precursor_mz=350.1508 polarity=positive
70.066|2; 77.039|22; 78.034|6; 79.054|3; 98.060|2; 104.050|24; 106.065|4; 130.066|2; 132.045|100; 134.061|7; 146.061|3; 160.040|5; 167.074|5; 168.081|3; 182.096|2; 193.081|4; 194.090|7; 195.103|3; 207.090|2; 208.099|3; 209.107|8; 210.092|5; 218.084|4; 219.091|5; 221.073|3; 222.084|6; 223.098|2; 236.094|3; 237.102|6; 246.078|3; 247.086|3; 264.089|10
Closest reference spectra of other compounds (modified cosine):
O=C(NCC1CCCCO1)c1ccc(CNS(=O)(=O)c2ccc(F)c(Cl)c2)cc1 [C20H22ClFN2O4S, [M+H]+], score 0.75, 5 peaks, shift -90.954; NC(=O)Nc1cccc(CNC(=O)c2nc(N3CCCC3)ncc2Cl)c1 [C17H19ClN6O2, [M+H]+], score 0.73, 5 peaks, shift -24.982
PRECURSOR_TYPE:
[M+H]+
Anyone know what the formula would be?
C20H19N3O3
Predicted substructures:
amide, lactam, benzene ring, pyridine, furan
Can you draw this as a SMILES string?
Cc1ccc2oc(C(=O)Nc3cccc(CN4CCCC4=O)c3)cc2n1
Which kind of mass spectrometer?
Bruker timsTOF Pro 2
Which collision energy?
60 eV
Collision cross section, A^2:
177.7
